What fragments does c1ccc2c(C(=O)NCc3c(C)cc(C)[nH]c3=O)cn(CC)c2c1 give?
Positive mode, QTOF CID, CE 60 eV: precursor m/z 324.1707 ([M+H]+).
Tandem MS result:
strong (>30%): 144.0451 116.0500 172.0764
medium (5-30%): 136.0764 108.0812 129.0580 93.0577 89.0390 157.0530 144.0814 143.0735
weak (<5%): 117.0700 91.0546 106.0654 107.0733 118.0654 127.0546
CCS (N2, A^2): 181.1
